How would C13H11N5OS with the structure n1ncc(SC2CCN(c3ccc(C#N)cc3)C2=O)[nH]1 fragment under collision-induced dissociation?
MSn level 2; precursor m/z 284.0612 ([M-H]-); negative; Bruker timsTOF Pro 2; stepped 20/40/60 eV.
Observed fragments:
70.9835:18 86.9908:7 98.9900:46 99.9976:100 117.0460:6 126.0020:11 215.0283:8 216.0353:4 217.0443:51 223.0624:5 229.0440:3 284.0615:31
